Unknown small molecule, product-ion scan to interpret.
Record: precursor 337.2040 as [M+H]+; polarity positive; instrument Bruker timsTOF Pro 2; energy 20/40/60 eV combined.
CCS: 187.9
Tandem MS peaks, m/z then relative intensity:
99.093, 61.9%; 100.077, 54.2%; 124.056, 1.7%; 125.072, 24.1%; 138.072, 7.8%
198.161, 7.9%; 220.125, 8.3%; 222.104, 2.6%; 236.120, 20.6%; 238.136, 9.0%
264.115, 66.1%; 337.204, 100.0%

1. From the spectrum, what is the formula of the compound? C17H25FN4O2
2. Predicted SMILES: CC(C)N(C)C(=O)N1CCN(CC(=O)Nc2ccc(F)cc2)CC1
